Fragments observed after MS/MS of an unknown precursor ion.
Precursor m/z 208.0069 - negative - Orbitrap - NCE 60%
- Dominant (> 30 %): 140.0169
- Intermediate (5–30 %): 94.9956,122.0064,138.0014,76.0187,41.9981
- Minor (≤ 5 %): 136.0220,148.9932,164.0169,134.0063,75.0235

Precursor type [M-H]-; M(neutral) = 208.0069 + 1.0073 = 209.0142 Da.
At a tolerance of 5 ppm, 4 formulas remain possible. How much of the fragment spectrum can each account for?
C7H9F2NS2 -1.3 ppm, 28%
C9H7NO3S -2.3 ppm, 100%
C6H5F2NO5 +2.9 ppm, 9%
C7HF2N5O -3.5 ppm, 4%
The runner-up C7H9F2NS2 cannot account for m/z 140.0169, which C9H7NO3S explains as C6H6NOS-.
best_formula=C9H7NO3S ppm_error=-2.3 rdbe=7
Assign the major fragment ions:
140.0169 C6H6NOS-, loss of C3O2
138.0014 C6H4NOS-, loss of C3H2O2
136.0220 C7H6NS-, loss of C2O3
122.0064 C6H4NS-, loss of C3H2O3
41.9981 CNO-, loss of C8H6O2S; cyanate
In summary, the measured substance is C1Sc2cc(C(=O)O)ccc2NC1=O, of composition C9H7NO3S.
